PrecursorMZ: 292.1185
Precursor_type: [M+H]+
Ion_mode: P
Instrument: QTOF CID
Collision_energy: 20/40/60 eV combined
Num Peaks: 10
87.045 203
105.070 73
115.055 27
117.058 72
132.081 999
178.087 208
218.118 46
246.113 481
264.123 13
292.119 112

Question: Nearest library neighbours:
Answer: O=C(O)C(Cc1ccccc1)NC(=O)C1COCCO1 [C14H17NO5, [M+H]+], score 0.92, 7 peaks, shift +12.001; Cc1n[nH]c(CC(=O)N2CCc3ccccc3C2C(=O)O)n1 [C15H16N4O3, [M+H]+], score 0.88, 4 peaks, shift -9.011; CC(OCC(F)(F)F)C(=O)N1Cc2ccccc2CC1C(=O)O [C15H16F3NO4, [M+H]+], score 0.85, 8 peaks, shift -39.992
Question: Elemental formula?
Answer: C15H17NO5
Question: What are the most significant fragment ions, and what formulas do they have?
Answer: 246.113 C14H16NO3+, 218.118 C13H16NO2+, 178.087 C10H12NO2+, 132.081 C9H10N+, 117.058 C8H7N+, 105.070 C8H9+, 87.045 C4H7O2+
Question: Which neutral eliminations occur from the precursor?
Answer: CH2O2 (formic acid (or H2O + CO)) to 246.113
Question: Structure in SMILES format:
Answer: O=C(O)C1c2ccccc2CCN1C(=O)C1COCCO1
